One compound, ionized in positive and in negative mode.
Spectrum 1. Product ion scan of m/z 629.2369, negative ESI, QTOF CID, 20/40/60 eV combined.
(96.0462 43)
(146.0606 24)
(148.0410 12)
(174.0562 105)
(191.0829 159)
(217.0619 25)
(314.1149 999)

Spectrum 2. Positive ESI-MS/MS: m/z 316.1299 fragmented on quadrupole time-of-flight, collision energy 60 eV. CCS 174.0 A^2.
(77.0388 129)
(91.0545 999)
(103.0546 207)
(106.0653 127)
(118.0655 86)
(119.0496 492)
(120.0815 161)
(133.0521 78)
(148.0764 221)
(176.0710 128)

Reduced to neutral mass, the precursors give 315.1221 from 629.2369 as [2M-H]-, 315.1226 from 316.1299 as [M+H]+.
- Based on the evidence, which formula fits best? C16H17N3O4
- Give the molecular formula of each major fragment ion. from the [M+H]+ precursor, 148.0764 C9H10NO+, 120.0815 C8H10N+, 119.0496 C8H7O+, 103.0546 C8H7+, 91.0545 C7H7+
- In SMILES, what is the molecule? CC(NC(=O)NCc1ccco1)c1ccc2c(c1)NC(=O)CO2
